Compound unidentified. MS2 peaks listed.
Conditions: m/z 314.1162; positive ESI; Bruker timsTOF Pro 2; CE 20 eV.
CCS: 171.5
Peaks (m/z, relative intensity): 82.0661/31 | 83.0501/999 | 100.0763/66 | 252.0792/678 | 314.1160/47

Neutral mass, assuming [M+H]+: 314.1162 - 1.0073 = 313.1089 Da.
Of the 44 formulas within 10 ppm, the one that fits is C15H20ClNO4 (+2.7 ppm, RDBE 6).
Diagnostic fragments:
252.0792 C13H15ClNO2+, loss of C2H6O2
100.0763 C5H10NO+, loss of C10H11ClO3
83.0501 C5H7O+, loss of C10H14ClNO3
82.0661 C5H8N+, loss of C10H13ClO4
Portions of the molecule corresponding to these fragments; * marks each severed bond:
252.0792 *C1(CNC(=O)Cc2ccc(Cl)cc2)CCOC1
100.0763 *NCC1(*)CCOC1
83.0501 *CC1(*)CCOC1
On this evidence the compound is 2-(4-chlorophenyl)-N-{[3-(2-hydroxyethoxy)oxolan-3-yl]methyl}acetamide (C15H20ClNO4), SMILES O=C(Cc1ccc(Cl)cc1)NCC1(OCCO)CCOC1.
